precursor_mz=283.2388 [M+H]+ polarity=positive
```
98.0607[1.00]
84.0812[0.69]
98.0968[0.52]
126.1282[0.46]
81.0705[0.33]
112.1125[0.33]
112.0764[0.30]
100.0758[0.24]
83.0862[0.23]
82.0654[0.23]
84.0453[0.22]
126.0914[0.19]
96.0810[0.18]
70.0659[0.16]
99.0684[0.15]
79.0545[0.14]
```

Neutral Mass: 282.2307
Formula: C16H30N2O2
Name: 1-[2-(2,2-dimethylpropyl)pyrrolidine-1-carbonyl]-4-methoxypiperidine
Smiles: COC1CCN(C(=O)N2CCCC2CC(C)(C)C)CC1
Instrument: Bruker timsTOF Pro 2
Collision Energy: 60 eV
Ccs: 167.3
